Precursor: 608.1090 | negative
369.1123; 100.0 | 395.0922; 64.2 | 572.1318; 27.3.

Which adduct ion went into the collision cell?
[M+Cl]-
Formula:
C25H22F3N7O4S
Molecular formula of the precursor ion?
C25H22ClF3N7O4S-
Class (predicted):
Organonitrogen compounds / Amines
Top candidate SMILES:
CN(c1ccc(NC(=O)Nc2ccc(OC(F)(F)F)cc2)cc1)c1ccnc(Nc2cccc(S(N)(=O)=O)c2)n1
Instrument:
Orbitrap ID-X
Which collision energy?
NCE 20
